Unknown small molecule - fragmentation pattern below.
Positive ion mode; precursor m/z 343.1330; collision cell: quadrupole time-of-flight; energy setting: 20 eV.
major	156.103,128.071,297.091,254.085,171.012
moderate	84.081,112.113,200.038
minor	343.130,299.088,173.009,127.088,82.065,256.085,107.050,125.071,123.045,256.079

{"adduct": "[M+H]+", "formula": "C15H22N2O5S", "smiles": "c1cc(OC)ccc1S(=O)(=O)NC1CCN(C(=O)OCC)CC1"}
